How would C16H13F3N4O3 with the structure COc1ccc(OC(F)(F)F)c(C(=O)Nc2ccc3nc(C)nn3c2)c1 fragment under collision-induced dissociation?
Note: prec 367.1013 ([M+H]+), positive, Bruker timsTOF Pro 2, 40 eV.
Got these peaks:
# Tall (>30%)
283.0833 [C14H11N4O3+] 367.1018 [C16H14F3N4O3+]
# Medium (5-30%)
133.0640 148.0749 150.0668 175.0620 [C8H7N4O+] 219.0271 [C9H6F3O3+] 255.0883 281.1040 352.0785 [C15H11F3N4O3+]
# Short (<5%)
122.0716 132.0563 153.0351 [C8H6FO2+] 197.0638 205.0117 [C8H4F3O3+] 298.1064 [C15H14N4O3+] 324.0824
Collision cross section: 181.2
